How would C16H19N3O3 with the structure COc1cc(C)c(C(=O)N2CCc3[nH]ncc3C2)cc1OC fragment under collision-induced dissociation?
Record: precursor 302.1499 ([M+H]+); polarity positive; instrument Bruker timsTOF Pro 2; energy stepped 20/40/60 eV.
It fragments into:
78.0468 3
79.0544 2
80.0503 3 C5H6N+
91.0544 2 C7H7+
107.0497 4 C7H7O+
107.0606 2 C6H7N2+
108.0574 4 C5H6N3+
121.0287 8
136.0523 13 C6H6N3O+
150.0665 9 C7H8N3O+
151.0754 22 C9H11O2+
179.0707 100 C10H11O3+
302.1503 9 C16H20N3O3+
Ion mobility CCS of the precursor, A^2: 173.6
